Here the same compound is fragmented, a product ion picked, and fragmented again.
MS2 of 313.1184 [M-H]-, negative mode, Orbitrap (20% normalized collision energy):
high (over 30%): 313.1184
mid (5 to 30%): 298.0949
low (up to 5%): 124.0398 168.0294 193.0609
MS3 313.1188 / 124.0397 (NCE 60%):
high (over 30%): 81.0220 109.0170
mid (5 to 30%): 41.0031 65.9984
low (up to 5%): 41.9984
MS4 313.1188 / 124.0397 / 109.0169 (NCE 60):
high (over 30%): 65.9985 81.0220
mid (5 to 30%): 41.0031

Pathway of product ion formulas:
C17H17N2O4-, minus C11H11NO2 gives C6H6NO2-, minus CH3 gives C5H3NO2-
Proposed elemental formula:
C17H18N2O4
Give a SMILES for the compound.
COc1c[nH]c(C(=O)N2CCOC(c3ccccc3)C2)cc1=O
